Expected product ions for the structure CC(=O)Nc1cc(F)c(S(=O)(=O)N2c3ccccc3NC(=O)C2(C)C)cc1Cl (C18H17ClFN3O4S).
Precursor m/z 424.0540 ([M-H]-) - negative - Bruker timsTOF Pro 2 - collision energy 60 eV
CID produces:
- > 30 %: 169.9816
- 5–30 %: 130.0304 185.0051 150.0365 134.0046
- ≤ 5 %: 185.9775 109.0092
